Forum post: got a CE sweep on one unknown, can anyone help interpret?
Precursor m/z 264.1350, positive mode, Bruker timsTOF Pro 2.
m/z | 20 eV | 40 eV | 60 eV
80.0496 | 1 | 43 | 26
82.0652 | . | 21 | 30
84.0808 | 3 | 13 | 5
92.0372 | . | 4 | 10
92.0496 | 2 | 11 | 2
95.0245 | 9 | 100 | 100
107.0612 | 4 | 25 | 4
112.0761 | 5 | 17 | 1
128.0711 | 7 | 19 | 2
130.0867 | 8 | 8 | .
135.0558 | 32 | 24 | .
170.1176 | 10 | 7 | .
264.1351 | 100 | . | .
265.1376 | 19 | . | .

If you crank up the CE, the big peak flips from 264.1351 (C13H18N3O3+) to 95.0245 (C4H3N2O+).
{"adduct": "[M+H]+", "formula": "C13H17N3O3", "name": "1-(1-cyclopropyl-1H-pyrazole-5-carbonyl)piperidine-4-carboxylic acid", "smiles": "O=C(O)C1CCN(C(=O)c2ccnn2C2CC2)CC1"}
